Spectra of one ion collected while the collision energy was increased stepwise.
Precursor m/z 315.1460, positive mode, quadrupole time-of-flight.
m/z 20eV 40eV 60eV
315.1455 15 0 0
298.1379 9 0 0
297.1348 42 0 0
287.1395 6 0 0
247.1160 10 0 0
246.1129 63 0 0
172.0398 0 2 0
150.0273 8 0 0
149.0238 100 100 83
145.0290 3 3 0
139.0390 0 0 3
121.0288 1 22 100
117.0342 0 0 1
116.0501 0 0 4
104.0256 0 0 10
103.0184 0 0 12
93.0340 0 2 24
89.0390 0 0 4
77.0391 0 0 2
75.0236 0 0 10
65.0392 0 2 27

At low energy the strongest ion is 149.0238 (C8H5O3+), but at high energy 121.0288 (C7H5O2+) outgrows it.
1. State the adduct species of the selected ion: [M+H]+
2. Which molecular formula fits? C16H18N4O3
3. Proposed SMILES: O=C(O)c1ccc(C(=O)N2CCCC(Cn3ccnn3)C2)cc1
